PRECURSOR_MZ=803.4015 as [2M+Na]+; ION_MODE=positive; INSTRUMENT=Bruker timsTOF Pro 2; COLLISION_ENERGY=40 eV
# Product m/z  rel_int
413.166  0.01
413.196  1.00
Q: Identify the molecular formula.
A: C23H26N4O2
